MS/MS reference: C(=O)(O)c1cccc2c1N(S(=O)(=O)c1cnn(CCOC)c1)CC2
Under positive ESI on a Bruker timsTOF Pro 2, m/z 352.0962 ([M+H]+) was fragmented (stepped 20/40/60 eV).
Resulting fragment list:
strong (>30%): 163.064 [C9H9NO2+] 145.053 [C9H7NO+] 146.060 [C9H8NO+] 117.058 [C8H7N+]
medium (5-30%): 334.086 [C15H16N3O4S+] 144.045 [C9H6NO+] 90.047 [C7H6+] 212.083 116.050 [C8H6N+]
weak (<5%): 118.042 91.054 [C7H7+] 89.039 [C7H5+] 302.060 [C14H12N3O3S+] 162.056 [C9H8NO2+] 238.099
CCS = 166.5
